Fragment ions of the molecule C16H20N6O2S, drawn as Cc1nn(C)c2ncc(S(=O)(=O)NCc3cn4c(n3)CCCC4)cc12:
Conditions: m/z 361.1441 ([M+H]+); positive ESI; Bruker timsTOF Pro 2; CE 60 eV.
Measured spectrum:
m/z (Th), norm. int., assignment
135.0922, 100.0, C8H11N2+
120.0689, 10.1, C7H8N2+
107.0607, 8.5, C6H7N2+
94.0528, 8.1, C5H6N2+
108.0808, 5.5, 
118.0657, 5.3, C8H8N+
93.0574, 2.7, C6H7N+
91.0545, 2.7, 
80.0496, 2.6, 
119.0633, 2.5, 
94.0647, 2.1, 
82.0652, 2.0, 
CCS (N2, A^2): 192.3
